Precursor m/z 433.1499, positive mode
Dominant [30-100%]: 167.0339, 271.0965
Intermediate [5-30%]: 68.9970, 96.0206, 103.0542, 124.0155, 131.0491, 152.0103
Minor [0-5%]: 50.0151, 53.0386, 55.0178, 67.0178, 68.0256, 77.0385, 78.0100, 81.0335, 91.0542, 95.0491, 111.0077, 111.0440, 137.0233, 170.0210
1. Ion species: [M+H]+
2. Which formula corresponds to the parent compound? C22H24O9
3. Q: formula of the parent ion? C22H25O9+
4. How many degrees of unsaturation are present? 11
5. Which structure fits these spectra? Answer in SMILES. COc1cc(OC2OC(CO)C(O)C(O)C2O)cc2c1C(=O)CC(c1ccccc1)O2
6. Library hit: 5-MethoxyPinocembroside
7. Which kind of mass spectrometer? Orbitrap ID-X, MSn scans merged into one pseudo-MS2
8. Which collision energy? merged NCE 15/20/40/60
